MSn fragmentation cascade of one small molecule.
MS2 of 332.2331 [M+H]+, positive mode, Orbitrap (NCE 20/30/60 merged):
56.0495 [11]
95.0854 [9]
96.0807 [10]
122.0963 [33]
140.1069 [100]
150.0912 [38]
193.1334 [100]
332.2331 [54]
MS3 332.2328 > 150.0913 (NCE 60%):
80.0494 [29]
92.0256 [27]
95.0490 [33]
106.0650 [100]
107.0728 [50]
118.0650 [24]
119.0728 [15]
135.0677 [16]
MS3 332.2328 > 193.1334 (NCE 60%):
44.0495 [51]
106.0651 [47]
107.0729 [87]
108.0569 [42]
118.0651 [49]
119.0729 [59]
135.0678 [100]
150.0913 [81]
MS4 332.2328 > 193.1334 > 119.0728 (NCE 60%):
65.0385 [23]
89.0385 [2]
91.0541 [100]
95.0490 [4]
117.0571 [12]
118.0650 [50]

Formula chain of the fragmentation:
C19H30N3O2+ -(C10H18N2O)-> C9H12NO+
C19H30N3O2+ -(C8H13NO)-> C11H17N2O+ -(C3H8NO)-> C8H9N+
1. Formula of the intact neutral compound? C19H29N3O2
2. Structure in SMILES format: COc1cccc(N2CCN(C(=O)CCC3CCNCC3)CC2)c1
